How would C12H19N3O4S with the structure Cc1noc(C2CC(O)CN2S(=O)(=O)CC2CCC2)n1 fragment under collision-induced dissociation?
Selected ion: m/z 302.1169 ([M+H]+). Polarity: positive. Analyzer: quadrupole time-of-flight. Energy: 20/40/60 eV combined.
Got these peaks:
MZ	68.050	69.070	86.060	154.124	170.094	218.085	220.083	302.118
Abundance	260	148	726	72	30	999	71	127
Ion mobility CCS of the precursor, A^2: 167.1
